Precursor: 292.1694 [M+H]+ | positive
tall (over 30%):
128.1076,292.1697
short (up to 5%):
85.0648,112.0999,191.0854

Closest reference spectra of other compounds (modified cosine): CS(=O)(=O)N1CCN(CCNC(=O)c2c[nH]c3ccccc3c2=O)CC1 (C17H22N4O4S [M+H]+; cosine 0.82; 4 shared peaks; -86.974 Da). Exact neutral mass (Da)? 291.1617. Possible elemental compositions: C12H22F5NO (-0.1 ppm), C12H25N3O3S (+1.6 ppm), C17H22FNO2 (-4.6 ppm), C13H18FN7 (+4.6 ppm); 14 CHNOPSFCl formulas within 10 ppm. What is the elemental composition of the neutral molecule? C12H25N3O3S. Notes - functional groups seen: amide; tertiary amine; sulfonamide; piperazine. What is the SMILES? CCCCC(=O)NCCN1CCN(S(C)(=O)=O)CC1. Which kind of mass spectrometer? Bruker timsTOF Pro 2. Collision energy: 20/40/60 eV combined. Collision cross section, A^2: 170.7.
